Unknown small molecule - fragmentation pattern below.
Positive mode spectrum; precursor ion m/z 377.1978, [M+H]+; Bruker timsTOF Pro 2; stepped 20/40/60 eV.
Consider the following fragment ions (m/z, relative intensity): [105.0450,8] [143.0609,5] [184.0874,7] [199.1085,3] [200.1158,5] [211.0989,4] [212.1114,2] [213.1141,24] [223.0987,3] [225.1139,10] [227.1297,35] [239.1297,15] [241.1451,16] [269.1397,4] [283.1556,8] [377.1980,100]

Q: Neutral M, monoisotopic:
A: 376.1899
Q: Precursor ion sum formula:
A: C22H25N4O2+
Q: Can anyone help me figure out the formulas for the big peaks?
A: 241.1451 C14H17N4+, 239.1297 C14H15N4+, 227.1297 C13H15N4+, 225.1139 C13H13N4+, 213.1141 C12H13N4+
Q: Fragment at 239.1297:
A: C14H15N4+
Q: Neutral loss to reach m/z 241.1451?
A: C8H8O2
Q: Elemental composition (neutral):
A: C22H24N4O2
Q: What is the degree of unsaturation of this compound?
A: 13
Q: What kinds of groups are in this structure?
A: benzene ring, pyridine, morpholine, pyrimidine
Q: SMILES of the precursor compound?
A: Cc1nc(-c2cccnc2)nc(N2CCOC(COc3ccccc3)C2)c1C
